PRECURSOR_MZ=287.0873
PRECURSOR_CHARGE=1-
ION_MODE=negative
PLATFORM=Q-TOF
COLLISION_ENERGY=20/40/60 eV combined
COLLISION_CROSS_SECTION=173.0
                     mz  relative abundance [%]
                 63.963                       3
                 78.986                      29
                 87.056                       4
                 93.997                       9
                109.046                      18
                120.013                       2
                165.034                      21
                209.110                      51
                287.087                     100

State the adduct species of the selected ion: [M-H]-. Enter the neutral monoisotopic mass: 288.0944. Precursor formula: C12H16FN2O3S-. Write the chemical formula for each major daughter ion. 209.110 C11H14FN2O-; 165.034 C4H9N2O3S-; 78.986 CH3O2S-. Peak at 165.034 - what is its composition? C4H9N2O3S-. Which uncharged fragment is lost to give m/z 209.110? CH2O2S. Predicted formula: C12H17FN2O3S. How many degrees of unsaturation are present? 5. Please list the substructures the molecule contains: amide, sulfonamide, benzene ring, aryl fluoride. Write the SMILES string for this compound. CC(NS(C)(=O)=O)C(=O)NCCc1ccc(F)cc1.
